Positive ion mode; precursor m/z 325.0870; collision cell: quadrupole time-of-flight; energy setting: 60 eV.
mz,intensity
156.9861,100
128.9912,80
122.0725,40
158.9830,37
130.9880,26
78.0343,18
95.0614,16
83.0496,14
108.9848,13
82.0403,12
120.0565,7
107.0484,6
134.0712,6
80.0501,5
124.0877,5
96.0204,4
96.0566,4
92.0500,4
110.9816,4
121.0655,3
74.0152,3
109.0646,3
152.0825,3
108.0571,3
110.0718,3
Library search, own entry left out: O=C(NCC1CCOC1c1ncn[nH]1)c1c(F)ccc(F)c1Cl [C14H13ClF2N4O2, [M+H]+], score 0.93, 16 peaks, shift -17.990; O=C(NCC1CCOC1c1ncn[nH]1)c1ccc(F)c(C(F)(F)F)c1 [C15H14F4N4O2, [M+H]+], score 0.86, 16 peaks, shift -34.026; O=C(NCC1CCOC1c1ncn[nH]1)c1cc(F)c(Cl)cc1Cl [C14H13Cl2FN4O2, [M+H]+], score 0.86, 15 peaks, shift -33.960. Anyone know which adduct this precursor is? [M+H]+. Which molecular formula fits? C14H14ClFN4O2. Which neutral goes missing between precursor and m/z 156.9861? C7H12N4O. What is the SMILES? O=C(NCC1CCOC1c1ncn[nH]1)c1cccc(Cl)c1F.
